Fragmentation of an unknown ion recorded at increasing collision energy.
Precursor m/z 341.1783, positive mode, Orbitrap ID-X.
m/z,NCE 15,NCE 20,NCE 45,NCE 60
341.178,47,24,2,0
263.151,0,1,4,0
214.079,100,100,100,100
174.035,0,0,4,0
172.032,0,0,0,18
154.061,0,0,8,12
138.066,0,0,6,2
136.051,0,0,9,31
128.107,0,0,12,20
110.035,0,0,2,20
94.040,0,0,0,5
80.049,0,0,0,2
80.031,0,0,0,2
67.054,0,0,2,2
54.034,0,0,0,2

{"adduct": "[M+H]+", "fragments": "214.079 C9H10F2N3O+; 172.032 C6H4F2N3O+; 154.061 C6H8N3O2+; 136.051 C6H6N3O+; 128.107 C7H14NO+; 110.035 C4H4N3O+", "formula": "C16H22F2N4O2", "smiles": "CC1CC(C(F)F)n2ncc(C(=O)N3CCOC4CCCC43)c2N1"}
